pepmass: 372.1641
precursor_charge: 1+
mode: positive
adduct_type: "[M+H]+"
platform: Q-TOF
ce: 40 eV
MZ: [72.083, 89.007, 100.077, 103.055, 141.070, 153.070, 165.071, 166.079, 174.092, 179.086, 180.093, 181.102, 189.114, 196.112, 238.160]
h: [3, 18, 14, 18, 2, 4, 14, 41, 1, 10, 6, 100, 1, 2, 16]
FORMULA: C21H25NO3S
SMILES: CC(C)(C(=O)NCC(c1ccccc1)c1ccccc1)S(=O)(=O)C1CC1
